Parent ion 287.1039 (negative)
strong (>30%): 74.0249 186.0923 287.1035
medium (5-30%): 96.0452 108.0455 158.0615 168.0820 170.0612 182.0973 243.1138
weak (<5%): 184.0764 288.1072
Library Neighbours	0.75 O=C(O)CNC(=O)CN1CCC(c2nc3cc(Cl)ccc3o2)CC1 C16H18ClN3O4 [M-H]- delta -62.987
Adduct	[M-H]-
Formula	C15H16N2O4
Fragments	243.1138 C14H15N2O2-, 186.0923 C12H12NO-, 170.0612 C11H8NO-, 168.0820 C12H10N-, 74.0249 C2H4NO2-
Smiles	Cc1nc(CCC(=O)NCC(=O)O)oc1-c1ccccc1
Instrument	Bruker timsTOF Pro 2
Collision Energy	20/40/60 eV combined
Ccs	172.8
